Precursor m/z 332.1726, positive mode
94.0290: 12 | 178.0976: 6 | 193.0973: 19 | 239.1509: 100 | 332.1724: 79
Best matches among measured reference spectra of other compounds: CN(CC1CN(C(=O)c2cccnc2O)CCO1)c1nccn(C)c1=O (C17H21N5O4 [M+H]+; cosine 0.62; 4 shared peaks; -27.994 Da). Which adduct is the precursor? [M+H]+. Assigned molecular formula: C16H21N5O3. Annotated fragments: 239.1509 C11H19N4O2+; 193.0973 C10H13N2O2+; 94.0290 C5H4NO+. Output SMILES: CN(CC1CN(C(=O)c2cc[nH]c2)CCO1)c1nccn(C)c1=O. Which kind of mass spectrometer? Bruker timsTOF Pro 2. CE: 20 eV. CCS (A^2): 174.7.
